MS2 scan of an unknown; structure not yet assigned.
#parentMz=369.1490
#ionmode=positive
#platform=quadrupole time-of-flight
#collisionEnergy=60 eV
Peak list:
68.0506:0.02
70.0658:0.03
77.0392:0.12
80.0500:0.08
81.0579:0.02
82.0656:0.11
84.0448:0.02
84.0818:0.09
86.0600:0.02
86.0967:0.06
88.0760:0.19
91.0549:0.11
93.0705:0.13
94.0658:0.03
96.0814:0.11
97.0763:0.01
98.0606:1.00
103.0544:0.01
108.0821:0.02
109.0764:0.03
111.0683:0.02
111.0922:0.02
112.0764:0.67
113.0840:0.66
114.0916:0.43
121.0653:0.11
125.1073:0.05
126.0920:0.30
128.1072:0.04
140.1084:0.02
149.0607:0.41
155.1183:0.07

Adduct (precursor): [M+H]+
Formula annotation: C17H24N2O5S
Please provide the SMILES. Cc1cc(S(=O)(=O)N2CCC3OCCN(C)C3C2)cc(C(=O)O)c1C
